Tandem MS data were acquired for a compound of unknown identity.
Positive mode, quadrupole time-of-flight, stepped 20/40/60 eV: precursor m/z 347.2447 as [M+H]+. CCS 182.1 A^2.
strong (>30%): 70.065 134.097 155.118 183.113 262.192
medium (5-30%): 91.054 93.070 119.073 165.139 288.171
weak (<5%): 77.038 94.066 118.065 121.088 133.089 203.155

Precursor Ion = C19H31N4O2+
Fragments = 262.192 C15H24N3O+; 183.113 C9H15N2O2+; 155.118 C8H15N2O+; 134.097 C9H12N+; 70.065 C4H8N+
Formula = C19H30N4O2
Rdbe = 7
Smiles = CC(C)NC(=O)N1CCCC1C(=O)N(C)Cc1cccc(N(C)C)c1
